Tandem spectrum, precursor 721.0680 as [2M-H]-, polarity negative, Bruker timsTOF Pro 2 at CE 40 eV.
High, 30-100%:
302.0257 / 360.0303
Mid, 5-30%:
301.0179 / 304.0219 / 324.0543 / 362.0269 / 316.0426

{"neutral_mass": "361.0387", "formula": "C14H16ClNO6S", "smiles": "O=C(O)COc1ccc(NC(=O)CC2CCS(=O)(=O)C2)cc1Cl", "name": "2-{2-chloro-4-[2-(1,1-dioxo-1lambda6-thiolan-3-yl)acetamido]phenoxy}acetic acid"}
